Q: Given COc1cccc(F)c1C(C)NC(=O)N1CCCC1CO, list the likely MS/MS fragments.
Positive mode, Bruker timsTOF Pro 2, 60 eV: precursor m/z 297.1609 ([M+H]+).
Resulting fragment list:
103.055: 100.0; 77.040: 54.7; 138.048: 28.4 = C8H7FO+; 153.072: 18.0 = C9H10FO+; 84.082: 17.5 = C5H10N+; 109.046: 16.9 = C7H6F+; 101.040: 10.8; 102.092: 9.0 = C5H12NO+
